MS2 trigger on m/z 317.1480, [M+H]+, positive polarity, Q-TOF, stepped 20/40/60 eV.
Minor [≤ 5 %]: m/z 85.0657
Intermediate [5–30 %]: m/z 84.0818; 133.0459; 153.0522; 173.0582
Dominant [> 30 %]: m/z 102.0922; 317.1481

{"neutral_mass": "316.1399", "precursor_ion": "C15H20F3N2O2+", "fragments": "173.0582 C9H8F3+; 102.0922 C5H12NO+; 84.0818 C5H10N+", "formula": "C15H19F3N2O2", "rdbe": "6", "groups": "alcohol; urea; benzene ring; pyrrolidine; trifluoromethyl", "smiles": "CC(NC(=O)N1CCCC1CO)c1ccc(C(F)(F)F)cc1"}
